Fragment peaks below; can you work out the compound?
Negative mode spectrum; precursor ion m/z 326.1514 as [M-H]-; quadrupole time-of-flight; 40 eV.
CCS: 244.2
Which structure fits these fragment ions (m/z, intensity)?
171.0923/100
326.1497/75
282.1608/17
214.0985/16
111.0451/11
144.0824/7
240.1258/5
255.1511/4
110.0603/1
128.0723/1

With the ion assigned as [M-H]-, the free molecule has mass 326.1514 + 1.0073 = 327.1587.
For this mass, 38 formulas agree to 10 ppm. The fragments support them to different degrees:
C18H21N3O3 +1.2 ppm, 100%
C16H26NO4P -3.9 ppm, 100%
C12H22N7O2P +4.3 ppm, 100%
C17H26ClNO3 -4.4 ppm, 100%
Result: C18H21N3O3 (+1.2 ppm, RDBE 10). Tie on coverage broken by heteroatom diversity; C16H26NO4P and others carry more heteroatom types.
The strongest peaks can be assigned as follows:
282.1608 C17H20N3O-, loss of carbon dioxide (CO2)
214.0985 C12H12N3O-, loss of C6H8O2
171.0923 C11H11N2-, loss of C7H9NO3
144.0824 C10H10N-, loss of C8H10N2O3
111.0451 C6H7O2-, loss of C12H13N3O
Suggested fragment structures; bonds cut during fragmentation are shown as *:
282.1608 *C1CCC(NC(=O)c2ccc(C)c(-c3cnn(C)c3)c2)C1
214.0985 *NC(=O)c1ccc(C)c(-c2cnn(C)c2)c1
171.0923 *c1ccc(C)c(-c2cnn(C)c2)c1
111.0451 *C1CCC(C(=O)O)C1
Candidate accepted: Cc1ccc(C(=O)NC2CCC(C(=O)O)C2)cc1-c1cnn(C)c1, C18H21N3O3.
